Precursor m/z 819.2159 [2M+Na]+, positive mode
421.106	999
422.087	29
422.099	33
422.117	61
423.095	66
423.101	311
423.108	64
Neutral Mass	398.1146
Formula	C20H19ClN4O3
Precursor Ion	C40H38Cl2N8NaO6+
Instrument	Bruker timsTOF Pro 2
Collision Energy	40 eV
Ccs	267.2
